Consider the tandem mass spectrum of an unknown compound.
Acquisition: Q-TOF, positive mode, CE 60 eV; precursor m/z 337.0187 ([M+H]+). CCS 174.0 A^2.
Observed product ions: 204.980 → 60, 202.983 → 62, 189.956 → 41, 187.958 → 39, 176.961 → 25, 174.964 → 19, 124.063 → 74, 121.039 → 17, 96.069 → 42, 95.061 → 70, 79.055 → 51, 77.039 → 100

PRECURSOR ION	C14H14BrN2O3+
FRAGMENTS	202.983 C6H8BrN2O+, 187.958 C5H5BrN2O+, 124.063 C6H8N2O+, 121.039 C6H5N2O+, 96.069 C5H8N2+, 95.061 C5H7N2+, 79.055 C6H7+, 77.039 C6H5+
FORMULA	C14H13BrN2O3
RDBE	9
SMILES	Cn1cc(NC(=O)C2CC2c2ccco2)cc(Br)c1=O
